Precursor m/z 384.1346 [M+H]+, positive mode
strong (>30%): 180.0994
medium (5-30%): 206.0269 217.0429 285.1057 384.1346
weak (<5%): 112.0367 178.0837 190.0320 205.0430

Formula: C18H20F3N3OS
Smiles: O=C(NCC1CCN(CC(F)(F)F)CC1)c1csc(-c2ccccc2)n1
Instrument: Orbitrap ID-X
Collision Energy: NCE 30%
